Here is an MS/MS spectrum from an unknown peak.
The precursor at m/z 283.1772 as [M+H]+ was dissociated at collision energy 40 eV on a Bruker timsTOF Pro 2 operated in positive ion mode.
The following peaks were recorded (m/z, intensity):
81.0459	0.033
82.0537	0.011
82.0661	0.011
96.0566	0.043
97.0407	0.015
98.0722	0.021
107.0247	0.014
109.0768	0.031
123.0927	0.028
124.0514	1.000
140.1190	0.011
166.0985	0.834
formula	C13H22N4O3
smiles	CC(C)c1nn(C)cc1NC(=O)NC1(CO)CCOC1
